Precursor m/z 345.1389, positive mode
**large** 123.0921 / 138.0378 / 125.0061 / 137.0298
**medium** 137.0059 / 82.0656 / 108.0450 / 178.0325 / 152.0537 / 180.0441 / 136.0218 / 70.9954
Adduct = [M+H]+
Neutral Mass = 344.1307
Formula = C17H20N4O2S
Smiles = Cc1ccc(-c2nc(C)c(C(=O)NC(C)c3cnn(C)c3C)s2)o1
Instrument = Bruker timsTOF Pro 2
Collision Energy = 60 eV
Ccs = 192.7
